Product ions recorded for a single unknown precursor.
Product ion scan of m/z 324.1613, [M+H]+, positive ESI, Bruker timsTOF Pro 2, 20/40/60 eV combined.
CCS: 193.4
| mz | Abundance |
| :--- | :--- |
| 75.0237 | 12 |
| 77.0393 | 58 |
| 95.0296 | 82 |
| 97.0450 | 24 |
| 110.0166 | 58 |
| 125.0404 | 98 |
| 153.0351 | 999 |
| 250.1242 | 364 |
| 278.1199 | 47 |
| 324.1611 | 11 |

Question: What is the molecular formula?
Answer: C17H22FNO4
Question: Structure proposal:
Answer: CCOC(=O)C1(NC(=O)c2ccc(OC)c(F)c2)CCCCC1
